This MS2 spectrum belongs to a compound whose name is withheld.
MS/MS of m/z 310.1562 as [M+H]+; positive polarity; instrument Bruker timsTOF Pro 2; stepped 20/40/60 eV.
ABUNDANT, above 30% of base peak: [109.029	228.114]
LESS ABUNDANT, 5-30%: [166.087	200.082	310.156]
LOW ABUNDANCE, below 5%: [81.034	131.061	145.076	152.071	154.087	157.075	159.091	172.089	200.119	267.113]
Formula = C18H19N3O2
Smiles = Cc1ccoc1C(=O)N1CCCN(c2ccccc2C#N)CC1
Name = 2-[4-(3-methylfuran-2-carbonyl)-1,4-diazepan-1-yl]benzonitrile
